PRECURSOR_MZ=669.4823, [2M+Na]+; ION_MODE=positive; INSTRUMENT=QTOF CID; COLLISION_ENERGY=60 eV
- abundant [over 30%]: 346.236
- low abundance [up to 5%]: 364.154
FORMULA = C19H33NO3
FRAGMENTS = 346.236 C19H33NNaO3+
